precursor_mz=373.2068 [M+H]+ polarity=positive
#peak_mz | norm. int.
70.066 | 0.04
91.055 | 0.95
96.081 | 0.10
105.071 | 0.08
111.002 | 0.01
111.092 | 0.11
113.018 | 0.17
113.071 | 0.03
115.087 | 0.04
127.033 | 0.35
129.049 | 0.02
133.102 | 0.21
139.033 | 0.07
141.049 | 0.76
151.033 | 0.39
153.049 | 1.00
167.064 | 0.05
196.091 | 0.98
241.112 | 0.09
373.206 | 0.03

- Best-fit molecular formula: C20H28N4OS
- Give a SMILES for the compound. CC(C)C(NC(=O)CN1CCCN(c2nccs2)CC1)c1ccccc1
- MS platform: Bruker timsTOF Pro 2
- Energy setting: 40 eV
- Collision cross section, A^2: 188.9
